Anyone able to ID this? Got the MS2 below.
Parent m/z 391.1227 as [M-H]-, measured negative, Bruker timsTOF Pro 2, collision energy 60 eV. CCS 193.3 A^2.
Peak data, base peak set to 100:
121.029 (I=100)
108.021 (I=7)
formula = C20H22ClFN2O3
smiles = CC(C)(CNC(=O)N1CCOc2cc(O)ccc2C1)c1ccc(F)cc1Cl
